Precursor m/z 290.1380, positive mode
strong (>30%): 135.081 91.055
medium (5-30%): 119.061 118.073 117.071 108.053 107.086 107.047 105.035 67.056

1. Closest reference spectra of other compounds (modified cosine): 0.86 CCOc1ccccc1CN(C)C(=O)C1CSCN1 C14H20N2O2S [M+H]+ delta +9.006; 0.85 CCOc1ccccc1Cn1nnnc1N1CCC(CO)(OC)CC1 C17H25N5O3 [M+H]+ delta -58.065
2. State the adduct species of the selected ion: [M+H]+
3. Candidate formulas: C16H19NO4 (-2.4 ppm), C9H16FN7O3 (+3.0 ppm), C8H21ClFN5O3 (-3.4 ppm); 22 CHNOPSFCl formulas within 10 ppm
4. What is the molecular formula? C16H19NO4
5. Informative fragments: 91.055 = benzyl/tropylium
6. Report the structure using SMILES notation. CCOc1ccccc1CNC(=O)C1(C(=O)O)CC=CC1
7. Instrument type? Bruker timsTOF Pro 2
8. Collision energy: 40 eV
9. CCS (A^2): 163.8
